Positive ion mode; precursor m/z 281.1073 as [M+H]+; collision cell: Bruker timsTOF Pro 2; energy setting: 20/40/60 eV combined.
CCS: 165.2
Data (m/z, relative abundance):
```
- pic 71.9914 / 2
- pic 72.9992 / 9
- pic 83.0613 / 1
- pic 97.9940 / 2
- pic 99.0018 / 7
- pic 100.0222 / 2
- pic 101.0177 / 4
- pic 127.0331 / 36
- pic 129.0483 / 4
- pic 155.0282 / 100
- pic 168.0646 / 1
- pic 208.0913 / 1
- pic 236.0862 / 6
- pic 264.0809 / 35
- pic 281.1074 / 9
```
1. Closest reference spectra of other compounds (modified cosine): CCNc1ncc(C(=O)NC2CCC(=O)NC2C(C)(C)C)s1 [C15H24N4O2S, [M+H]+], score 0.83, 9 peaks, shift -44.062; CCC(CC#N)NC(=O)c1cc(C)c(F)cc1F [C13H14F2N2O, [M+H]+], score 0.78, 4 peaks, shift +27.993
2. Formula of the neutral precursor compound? C12H16N4O2S
3. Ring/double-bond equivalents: 7
4. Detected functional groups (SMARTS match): amide, pyrrolidine, thiazole
5. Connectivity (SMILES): s1c(C(=O)N2CC3CC2(C(N)=O)C3)cnc1NCC
